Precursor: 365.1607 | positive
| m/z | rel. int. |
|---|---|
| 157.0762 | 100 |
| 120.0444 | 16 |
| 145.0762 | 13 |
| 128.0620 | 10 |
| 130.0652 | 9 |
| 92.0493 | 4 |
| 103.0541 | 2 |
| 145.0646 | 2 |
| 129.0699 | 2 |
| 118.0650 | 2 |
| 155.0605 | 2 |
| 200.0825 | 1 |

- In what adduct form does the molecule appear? [M+H]+
- Monoisotopic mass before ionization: 364.1535
- Assigned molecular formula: C20H20N4O3
- Elemental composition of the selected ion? C20H21N4O3+
- What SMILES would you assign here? CCOC(=O)c1ccc(NC(=O)NCc2ccc(-n3cccn3)cc2)cc1
- Instrument: Orbitrap ID-X
- Which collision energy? NCE 60%
